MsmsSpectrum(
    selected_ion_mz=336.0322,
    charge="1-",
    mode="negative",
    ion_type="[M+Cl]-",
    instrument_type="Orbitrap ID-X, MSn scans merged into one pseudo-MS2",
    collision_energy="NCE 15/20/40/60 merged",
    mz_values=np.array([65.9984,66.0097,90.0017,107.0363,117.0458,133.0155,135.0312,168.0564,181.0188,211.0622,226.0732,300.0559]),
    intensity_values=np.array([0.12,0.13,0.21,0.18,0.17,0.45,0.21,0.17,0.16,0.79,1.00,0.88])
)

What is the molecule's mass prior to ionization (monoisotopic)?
301.0633
Molecular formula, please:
C13H11N5O2S
Report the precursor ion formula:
C13H11ClN5O2S-
Key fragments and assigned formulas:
300.0559 C13H10N5O2S-; 211.0622 C11H7N4O-; 135.0312 C5H3N4O-; 133.0155 C5HN4O-; 90.0017 C2H4NOS-
Which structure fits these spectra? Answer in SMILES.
S(CC(N)=O)c1nc2[nH]ncc2c(=O)n1-c1ccccc1
